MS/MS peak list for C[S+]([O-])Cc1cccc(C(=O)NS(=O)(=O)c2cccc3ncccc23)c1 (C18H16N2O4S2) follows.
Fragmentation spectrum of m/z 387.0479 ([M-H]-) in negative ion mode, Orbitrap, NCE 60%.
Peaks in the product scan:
# Dominant [>30%]
144.045
# Intermediate [5-30%]
41.998 / 63.962 / 128.050
# Minor [<5%]
192.012
